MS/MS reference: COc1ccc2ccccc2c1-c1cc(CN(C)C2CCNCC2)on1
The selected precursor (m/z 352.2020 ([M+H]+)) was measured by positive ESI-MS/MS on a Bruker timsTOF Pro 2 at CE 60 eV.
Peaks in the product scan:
72.081  84
84.081  78
115.054  21
154.066  20
182.061  51
183.068  100
195.069  23
210.056  64
CCS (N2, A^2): 189.4
